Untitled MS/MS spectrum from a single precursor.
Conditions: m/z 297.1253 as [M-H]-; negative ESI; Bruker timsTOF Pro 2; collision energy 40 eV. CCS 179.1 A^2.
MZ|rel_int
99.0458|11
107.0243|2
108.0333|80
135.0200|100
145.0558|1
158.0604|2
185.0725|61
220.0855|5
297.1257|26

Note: [M-H]- assumed; M = 297.1253 + 1.0073 = 298.1326 Da.
The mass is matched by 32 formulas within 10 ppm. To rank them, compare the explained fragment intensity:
C17H18N2O3 +2.8 ppm, 100%
C11H19N6O2P +6.3 ppm, 100%
C10H15FN8O2 +8.0 ppm, 100%
C10H18N8OS +0.5 ppm, 96%
Result: C17H18N2O3 (+2.8 ppm, RDBE 10). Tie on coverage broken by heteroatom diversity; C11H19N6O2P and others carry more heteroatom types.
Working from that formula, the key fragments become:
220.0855 C11H12N2O3-, loss of C6H5
185.0725 C11H9N2O-, loss of C6H8O2
135.0200 C6H3N2O2-, loss of C11H14O
108.0333 C5H4N2O-, loss of C12H13O2
99.0458 C5H7O2-, loss of C12H10N2O
Bond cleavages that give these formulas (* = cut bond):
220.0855 *Oc1ccc(NC(=O)C2CCCOC2)cn1
185.0725 *Nc1ccc(Oc2ccccc2)nc1
135.0200 *Oc1ccc(NC(*)=O)cn1
108.0333 *Nc1ccc(O*)nc1
So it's O=C(Nc1ccc(Oc2ccccc2)nc1)C1CCCOC1, which fits C17H18N2O3.
A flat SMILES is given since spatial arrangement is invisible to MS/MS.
